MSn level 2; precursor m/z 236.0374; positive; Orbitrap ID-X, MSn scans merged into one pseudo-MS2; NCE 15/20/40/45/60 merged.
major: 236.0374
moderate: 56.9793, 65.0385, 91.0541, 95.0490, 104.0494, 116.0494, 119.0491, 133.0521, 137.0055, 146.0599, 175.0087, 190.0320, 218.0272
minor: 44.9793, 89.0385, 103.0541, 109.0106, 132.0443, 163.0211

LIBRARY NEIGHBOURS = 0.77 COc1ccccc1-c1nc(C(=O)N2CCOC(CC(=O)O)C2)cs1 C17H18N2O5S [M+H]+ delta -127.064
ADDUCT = [M+H]+
FORMULA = C11H9NO3S
PRECURSOR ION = C11H10NO3S+
FRAGMENTS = 218.0272 C11H8NO2S+, 190.0320 C10H8NOS+, 175.0087 C9H5NOS+, 91.0541 C7H7+, 65.0385 C5H5+
RDBE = 8
SMILES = COc1ccccc1-c1nc(C(=O)O)cs1
